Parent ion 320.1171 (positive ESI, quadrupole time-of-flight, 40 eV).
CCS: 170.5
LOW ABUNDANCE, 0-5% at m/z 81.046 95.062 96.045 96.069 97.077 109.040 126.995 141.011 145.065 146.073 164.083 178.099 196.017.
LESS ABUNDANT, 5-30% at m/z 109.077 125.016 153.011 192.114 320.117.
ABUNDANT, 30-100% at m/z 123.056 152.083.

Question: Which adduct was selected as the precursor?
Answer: [M+H]+
Question: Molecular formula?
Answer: C16H18ClN3O2
Question: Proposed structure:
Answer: Cc1cc(C(=O)N2CCC(Oc3cccc(Cl)c3)C2)n(C)n1
